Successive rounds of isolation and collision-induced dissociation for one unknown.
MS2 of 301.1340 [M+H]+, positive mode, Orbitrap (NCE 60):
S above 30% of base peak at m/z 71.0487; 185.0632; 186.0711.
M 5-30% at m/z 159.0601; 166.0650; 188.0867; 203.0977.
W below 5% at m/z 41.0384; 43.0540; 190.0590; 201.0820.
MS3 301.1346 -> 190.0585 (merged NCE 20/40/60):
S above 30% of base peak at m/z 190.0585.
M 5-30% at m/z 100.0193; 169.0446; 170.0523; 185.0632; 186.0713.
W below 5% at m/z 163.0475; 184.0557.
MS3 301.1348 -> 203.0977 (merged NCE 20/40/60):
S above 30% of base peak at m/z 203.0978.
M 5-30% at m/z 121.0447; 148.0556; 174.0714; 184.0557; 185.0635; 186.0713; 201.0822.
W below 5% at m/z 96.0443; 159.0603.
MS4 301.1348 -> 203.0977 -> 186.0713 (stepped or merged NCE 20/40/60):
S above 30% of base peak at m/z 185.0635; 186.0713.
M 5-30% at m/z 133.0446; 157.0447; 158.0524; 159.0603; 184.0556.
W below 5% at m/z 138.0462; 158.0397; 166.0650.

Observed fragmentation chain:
C17H18FN2O2+ -(C5H6O2)-> C12H12FN2+ -(H3N)-> C12H9FN+
- Formula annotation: C17H17FN2O2
- Exam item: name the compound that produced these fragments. N-{[2-(4-FLUOROPHENYL)PYRIDIN-3-YL]METHYL}OXOLANE-2-CARBOXAMIDE
- Connectivity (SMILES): c1(CNC(=O)C2CCCO2)cccnc1-c1ccc(F)cc1
